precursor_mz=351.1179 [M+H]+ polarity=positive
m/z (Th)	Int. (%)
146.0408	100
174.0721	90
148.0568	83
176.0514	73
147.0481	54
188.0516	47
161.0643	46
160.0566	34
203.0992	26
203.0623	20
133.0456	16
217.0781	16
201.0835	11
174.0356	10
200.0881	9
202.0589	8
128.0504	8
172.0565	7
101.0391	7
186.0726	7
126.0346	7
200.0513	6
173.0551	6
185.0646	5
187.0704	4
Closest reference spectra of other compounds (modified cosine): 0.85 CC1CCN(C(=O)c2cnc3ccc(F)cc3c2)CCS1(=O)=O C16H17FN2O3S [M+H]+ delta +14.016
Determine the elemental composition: C17H19FN2O3S
Assign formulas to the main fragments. 188.0516 C11H7FNO+; 176.0514 C10H7FNO+; 148.0568 C9H7FN+; 147.0481 C6H11O2S+; 146.0408 C9H5FN+
Tentative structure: CC1(C)CCN(C(=O)c2cnc3ccc(F)cc3c2)CCS1(=O)=O
Name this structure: 4-(6-fluoroquinoline-3-carbonyl)-7,7-dimethyl-1lambda6,4-thiazepane-1,1-dione
MS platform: Bruker timsTOF Pro 2
Collision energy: 60 eV
Collision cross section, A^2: 181.7
